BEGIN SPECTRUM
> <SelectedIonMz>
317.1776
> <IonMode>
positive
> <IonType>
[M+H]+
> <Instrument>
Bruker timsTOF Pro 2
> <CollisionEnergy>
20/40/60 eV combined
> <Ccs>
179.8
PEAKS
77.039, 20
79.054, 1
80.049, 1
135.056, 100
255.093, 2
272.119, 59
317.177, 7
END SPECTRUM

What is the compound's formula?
C17H21FN4O
Can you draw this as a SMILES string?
CN(C)C(CNC(=O)c1cc(C2CC2)[nH]n1)c1cccc(F)c1
